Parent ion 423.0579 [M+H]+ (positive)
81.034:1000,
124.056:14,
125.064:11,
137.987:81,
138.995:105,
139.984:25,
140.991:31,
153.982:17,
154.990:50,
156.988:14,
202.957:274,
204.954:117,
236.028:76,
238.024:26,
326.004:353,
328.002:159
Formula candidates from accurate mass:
C19H16ClFN2O4S (+0.7 ppm), C17H17F3O5S2 (+8.7 ppm), C13H15FN4O9S (-8.9 ppm); 313 CHNOPSFCl formulas within 10 ppm
Give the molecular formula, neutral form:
C19H16ClFN2O4S
Neutral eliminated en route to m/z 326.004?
C5H7NO
Q: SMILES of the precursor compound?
CN(c1ccc(F)cc1)S(=O)(=O)c1ccc(Cl)c(C(=O)NCc2ccco2)c1
Which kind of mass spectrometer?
Bruker timsTOF Pro 2
Collision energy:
40 eV
CCS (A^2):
185.9
